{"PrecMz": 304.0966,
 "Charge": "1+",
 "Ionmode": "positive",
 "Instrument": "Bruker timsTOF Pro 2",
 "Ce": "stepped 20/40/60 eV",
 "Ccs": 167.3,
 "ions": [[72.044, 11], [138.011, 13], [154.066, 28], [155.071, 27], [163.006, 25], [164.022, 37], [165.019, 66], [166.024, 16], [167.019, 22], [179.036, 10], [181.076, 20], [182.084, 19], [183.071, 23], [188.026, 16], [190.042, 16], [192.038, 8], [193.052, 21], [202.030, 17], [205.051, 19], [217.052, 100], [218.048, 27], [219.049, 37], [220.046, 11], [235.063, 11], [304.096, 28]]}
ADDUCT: [M+H]+
NEUTRAL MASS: 303.0887
PRECURSOR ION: C14H15ClN5O+
FORMULA: C14H14ClN5O
GROUPS: alcohol, aniline nitrogen, nitrile, benzene ring, pyrrolidine, aryl chloride
SMILES: N#Cc1cc(Cl)ccc1N1CCC(O)(Cn2ccnn2)C1
